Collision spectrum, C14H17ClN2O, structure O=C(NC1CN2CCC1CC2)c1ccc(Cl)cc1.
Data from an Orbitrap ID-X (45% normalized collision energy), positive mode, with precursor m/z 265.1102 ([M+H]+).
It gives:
strong (>30%): 110.0963 138.9945 265.1111
medium (5-30%): 56.0493 68.0492 81.0697 82.0649
weak (<5%): 55.0541 93.0700 108.0806 128.1074
